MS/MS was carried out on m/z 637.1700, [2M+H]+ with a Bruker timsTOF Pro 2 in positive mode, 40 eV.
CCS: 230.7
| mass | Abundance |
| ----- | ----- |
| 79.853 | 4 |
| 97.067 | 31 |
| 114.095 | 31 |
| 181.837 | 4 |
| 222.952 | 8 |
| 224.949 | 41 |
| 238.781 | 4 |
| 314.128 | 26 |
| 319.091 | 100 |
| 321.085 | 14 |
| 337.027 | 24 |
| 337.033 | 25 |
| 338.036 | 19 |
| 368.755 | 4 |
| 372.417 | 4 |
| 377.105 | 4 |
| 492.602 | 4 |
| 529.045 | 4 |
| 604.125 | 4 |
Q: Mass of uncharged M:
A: 318.0805
Q: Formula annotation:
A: C13H19ClN2O3S
Q: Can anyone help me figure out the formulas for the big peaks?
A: 97.067 C6H9O+
Q: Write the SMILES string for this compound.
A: Cc1ccc(Cl)c(S(=O)(=O)NC2(CN)CCOCC2)c1
